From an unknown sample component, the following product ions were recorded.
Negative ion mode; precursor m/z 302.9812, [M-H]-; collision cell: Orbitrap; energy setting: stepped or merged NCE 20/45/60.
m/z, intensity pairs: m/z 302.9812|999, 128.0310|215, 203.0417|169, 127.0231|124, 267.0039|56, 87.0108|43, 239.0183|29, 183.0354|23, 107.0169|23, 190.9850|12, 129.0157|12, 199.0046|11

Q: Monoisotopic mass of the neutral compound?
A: 303.9885
Q: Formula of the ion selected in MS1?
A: C11H6ClF2N2O2S-
Q: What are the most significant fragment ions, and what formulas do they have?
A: 267.0039 C11H5F2N2O2S-; 128.0310 C6H4F2N-; 127.0231 C6H3F2N-
Q: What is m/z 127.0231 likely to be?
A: C6H3F2N-
Q: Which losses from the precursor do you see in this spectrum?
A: ClH (hydrogen chloride) to 267.0039
Q: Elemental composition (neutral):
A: C11H7ClF2N2O2S
Q: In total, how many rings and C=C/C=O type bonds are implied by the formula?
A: 8
Q: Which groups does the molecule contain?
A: aniline nitrogen, sulfonamide, benzene ring, pyridine, aryl fluoride, aryl chloride
Q: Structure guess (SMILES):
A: O=S(=O)(Nc1ccc(F)c(F)c1)c1cccnc1Cl
Q: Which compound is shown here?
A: 2-chloro-N-(3,4-difluorophenyl)-3-pyridinesulfonamide
